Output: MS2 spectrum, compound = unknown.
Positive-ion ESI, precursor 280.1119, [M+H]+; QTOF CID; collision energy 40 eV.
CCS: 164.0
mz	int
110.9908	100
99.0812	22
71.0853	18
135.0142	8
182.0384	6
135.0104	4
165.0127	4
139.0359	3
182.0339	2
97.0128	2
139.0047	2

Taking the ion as [M+H]+, the neutral mass is 280.1119 - 1.0073 = 279.1046 Da.
Even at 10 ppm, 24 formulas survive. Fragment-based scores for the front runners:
C13H17N3O2S +1.7 ppm, 94%
C10H18FN3O3S -2.4 ppm, 87%
C11H22NO3PS -4.2 ppm, 90%
C8H18ClN7S +4.8 ppm, 73%
Since C13H17N3O2S explains more fragment intensity than any rival, it was chosen (+1.7 ppm, RDBE 7).
Annotated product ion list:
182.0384 C7H8N3OS+, loss of C6H10O
165.0127 C7H5N2OS+, loss of C6H13NO
99.0812 C6H11O+, loss of C7H7N3OS
71.0853 C5H11+, loss of C8H7N3O2S
Matched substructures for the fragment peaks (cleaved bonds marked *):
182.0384 *NCc1noc(-c2cccs2)n1
165.0127 *Cc1noc(-c2cccs2)n1
99.0812 *C(=O)CC(C)(C)C
71.0853 *CC(C)(C)C
Our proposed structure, CC(C)(C)CC(=O)NCc1noc(-c2cccs2)n1, matches the formula C13H17N3O2S.
